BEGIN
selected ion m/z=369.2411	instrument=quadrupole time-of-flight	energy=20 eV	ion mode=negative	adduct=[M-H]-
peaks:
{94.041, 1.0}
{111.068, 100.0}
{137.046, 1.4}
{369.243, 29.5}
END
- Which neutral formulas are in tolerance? C20H30N6O (+0.7 ppm), C15H30F4N6 (+4.2 ppm), C22H36F2S (-5.9 ppm), C22H39ClS (+6.1 ppm); 29 CHNOPSFCl formulas within 10 ppm
- Molecular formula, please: C20H30N6O
- Major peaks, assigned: 111.068 C4H7N4-
- Functional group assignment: tertiary amine, urea, benzene ring, piperidine
- Predicted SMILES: C(c1ccccc1)N1CCC(CC)(CNC(=O)NC(C)c2nc[nH]n2)CC1
